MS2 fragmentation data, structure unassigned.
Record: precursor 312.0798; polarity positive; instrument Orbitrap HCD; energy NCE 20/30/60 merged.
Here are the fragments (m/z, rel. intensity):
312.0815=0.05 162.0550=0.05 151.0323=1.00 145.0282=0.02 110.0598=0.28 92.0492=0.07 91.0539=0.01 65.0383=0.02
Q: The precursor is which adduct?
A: [M+H]+
Q: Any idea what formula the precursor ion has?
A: C16H14N3O2S+
Q: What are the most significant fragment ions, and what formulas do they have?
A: 162.0550 C9H8NO2+; 151.0323 C7H7N2S+; 92.0492 C6H6N+
Q: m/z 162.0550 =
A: C9H8NO2+
Q: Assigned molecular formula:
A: C16H13N3O2S
Q: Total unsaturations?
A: 12
Q: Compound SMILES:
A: N(C(=O)c1cc2ccccc2o1)C(=S)Nc1cccc(C)n1
Q: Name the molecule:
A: N-[(6-methylpyridin-2-yl)carbamothioyl]-1-benzofuran-2-carboxamide
